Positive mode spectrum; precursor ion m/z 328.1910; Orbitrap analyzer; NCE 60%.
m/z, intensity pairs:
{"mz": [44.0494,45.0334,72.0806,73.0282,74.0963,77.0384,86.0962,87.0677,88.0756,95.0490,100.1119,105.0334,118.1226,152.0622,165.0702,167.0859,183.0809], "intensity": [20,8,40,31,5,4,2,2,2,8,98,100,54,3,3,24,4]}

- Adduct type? [M+H]+
- Annotate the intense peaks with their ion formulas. 167.0859 C13H11+; 118.1226 C6H16NO+; 105.0334 C7H5O+; 100.1119 C6H14N+; 73.0282 C3H5O2+; 72.0806 C4H10N+; 45.0334 C2H5O+; 44.0494 C2H6N+
- Provide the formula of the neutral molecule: C20H25NO3
- Rings/DBs: 9
- Name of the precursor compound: Benactyzine
- Connectivity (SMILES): CCN(CC)CCOC(=O)C(O)(c1ccccc1)c1ccccc1
